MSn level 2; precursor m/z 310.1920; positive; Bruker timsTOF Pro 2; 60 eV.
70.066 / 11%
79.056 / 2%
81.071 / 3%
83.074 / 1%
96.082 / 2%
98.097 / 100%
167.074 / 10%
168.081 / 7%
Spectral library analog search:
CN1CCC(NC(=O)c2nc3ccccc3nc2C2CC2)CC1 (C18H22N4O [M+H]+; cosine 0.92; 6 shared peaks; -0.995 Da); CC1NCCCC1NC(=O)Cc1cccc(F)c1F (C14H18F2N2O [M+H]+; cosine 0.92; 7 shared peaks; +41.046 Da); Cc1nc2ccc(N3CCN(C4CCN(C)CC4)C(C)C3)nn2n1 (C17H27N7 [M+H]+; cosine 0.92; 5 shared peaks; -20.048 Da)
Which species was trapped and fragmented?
[M+H]+
What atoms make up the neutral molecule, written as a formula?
C19H23N3O
Structure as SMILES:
c1(CNC(=O)C2(C)CCCCN2)cccc(-c2ccccn2)c1
